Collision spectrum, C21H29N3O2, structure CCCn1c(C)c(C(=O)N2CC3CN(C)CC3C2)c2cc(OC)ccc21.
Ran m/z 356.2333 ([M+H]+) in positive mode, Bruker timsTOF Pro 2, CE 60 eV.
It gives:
mz,intensity
117.059,7
125.108,3
145.053,20
160.077,15
172.040,4
172.076,2
173.048,55
187.064,4
188.071,100
215.095,6
216.103,6
230.119,44
